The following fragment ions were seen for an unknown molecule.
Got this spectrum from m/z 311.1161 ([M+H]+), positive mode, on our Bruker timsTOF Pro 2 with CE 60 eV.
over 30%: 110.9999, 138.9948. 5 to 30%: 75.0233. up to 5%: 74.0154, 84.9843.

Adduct [M+H]+ -> M = 311.1161 - 1.0073 = 310.1088 Da
Elemental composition C15H19ClN2O3 (+1.3 ppm, RDBE 7), picked from 46 formulas within 10 ppm.
Reading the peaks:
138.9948 C7H4ClO+, loss of C8H16N2O2
110.9999 C6H4Cl+, loss of C9H16N2O3
75.0233 C6H3+, loss of C9H17ClN2O3
74.0154 C6H2+, loss of C9H18ClN2O3
Cleavage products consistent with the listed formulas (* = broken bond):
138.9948 *C(=O)c1ccccc1Cl
110.9999 *c1ccccc1Cl
75.0233 *c1ccccc1*
74.0154 *c1ccccc1*
Output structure CC(C(=O)O)N1CCCN(C(=O)c2ccccc2Cl)CC1, formula C15H19ClN2O3.
